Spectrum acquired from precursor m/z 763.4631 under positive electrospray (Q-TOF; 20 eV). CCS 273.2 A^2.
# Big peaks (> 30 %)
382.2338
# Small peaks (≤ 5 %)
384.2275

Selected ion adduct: [2M+H]+. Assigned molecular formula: C20H27N7O.
